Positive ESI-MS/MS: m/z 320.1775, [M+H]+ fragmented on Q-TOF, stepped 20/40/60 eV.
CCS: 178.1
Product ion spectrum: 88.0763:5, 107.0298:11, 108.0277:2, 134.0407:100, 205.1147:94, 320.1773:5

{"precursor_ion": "C17H23FN3O2+", "fragments": "205.1147 C12H14FN2+; 134.0407 C8H5FN+; 107.0298 C7H4F+; 88.0763 C4H10NO+", "formula": "C17H22FN3O2", "smiles": "CC(C)C(NCc1cc(C#N)ccc1F)C(=O)N1CCOCC1", "name": "4-fluoro-3-({[3-methyl-1-(morpholin-4-yl)-1-oxobutan-2-yl]amino}methyl)benzonitrile"}
